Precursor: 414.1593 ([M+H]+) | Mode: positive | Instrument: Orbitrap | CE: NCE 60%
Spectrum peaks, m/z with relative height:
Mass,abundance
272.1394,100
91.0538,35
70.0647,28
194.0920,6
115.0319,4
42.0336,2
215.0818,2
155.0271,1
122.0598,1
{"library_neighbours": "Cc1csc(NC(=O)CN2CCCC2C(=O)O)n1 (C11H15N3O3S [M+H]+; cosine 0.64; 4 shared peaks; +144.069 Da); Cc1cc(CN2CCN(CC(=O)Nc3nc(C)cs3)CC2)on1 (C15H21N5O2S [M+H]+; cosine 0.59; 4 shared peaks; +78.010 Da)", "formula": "C20H23N5O3S", "smiles": "Cc1csc(NC(=O)CN2CCC3(CC2)NC(=O)N(Cc2ccccc2)C3=O)n1"}
